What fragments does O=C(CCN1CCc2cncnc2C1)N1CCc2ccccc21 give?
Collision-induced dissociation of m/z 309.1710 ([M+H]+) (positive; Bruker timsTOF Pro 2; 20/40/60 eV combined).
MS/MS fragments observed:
- TALL [> 30 %]: 148.088 [C8H10N3+]
- MEDIUM [5–30 %]: 92.050 [C6H6N+], 119.061 [C7H7N2+], 309.172 [C18H21N4O+]
- SHORT [≤ 5 %]: 121.077 [C7H9N2+]
